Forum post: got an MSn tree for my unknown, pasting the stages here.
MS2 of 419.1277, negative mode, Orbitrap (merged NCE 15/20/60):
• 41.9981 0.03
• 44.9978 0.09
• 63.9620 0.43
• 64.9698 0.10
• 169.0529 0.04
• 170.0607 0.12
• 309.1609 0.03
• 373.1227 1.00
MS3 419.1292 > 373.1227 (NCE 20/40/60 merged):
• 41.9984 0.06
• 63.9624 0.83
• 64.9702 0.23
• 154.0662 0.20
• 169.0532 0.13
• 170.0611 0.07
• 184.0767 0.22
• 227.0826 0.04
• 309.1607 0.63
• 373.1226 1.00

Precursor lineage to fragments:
C20H23N2O6S- -(CH2O2)-> C19H21N2O4S-
ADDUCT: [M+HCOO]-
FORMULA: C19H22N2O4S
SMILES: c1ncc(-c2ccc(OC)cc2)cc1C(=O)NCC1CCS(=O)(=O)CC1
